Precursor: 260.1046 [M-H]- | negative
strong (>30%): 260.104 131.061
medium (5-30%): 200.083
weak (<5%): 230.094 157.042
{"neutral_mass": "261.1113", "candidate_formulas": "C13H15N3O3 (+2.0 ppm), C11H17F2N3S (+2.9 ppm), C9H19F3NO2P (+5.1 ppm), C7H17F2N3O5 (-6.7 ppm); 15 CHNOPSFCl formulas within 10 ppm", "formula": "C13H15N3O3", "precursor_ion": "C13H14N3O3-", "neutral_losses": "CH2O (formaldehyde) to 230.094", "groups": "amide; benzene ring; pyrazole", "smiles": "O=C(Cc1n[nH]c2ccccc12)NCC1COCO1", "name": "N-[(1,3-dioxolan-4-yl)methyl]-2-(1H-indazol-3-yl)acetamide", "instrument": "Bruker timsTOF Pro 2", "collision_energy": "20 eV", "ccs": "160.6"}
